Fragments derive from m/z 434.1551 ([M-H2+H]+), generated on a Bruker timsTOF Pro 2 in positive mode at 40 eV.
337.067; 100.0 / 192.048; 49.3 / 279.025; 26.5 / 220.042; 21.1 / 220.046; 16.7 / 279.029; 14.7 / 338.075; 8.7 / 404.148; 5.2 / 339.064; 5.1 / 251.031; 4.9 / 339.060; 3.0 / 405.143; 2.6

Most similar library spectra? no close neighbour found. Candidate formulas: C21H23F6NO2 (+0.4 ppm), C21H29N3O3S2 (-3.6 ppm), C16H26F5N3O3S (+4.5 ppm), C18H26N7O2PS (+6.5 ppm); 176 CHNOPSFCl formulas within 10 ppm. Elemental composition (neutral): C21H29N3O3S2. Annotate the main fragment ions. 337.067 C15H17N2O3S2+; 279.025 C12H11N2O2S2+; 220.042 C11H10NO2S+. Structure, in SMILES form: c1(SCC(=O)NC2CCCCC2)nc2sc3c(c2c(=O)n1CCOC)CCCC3.
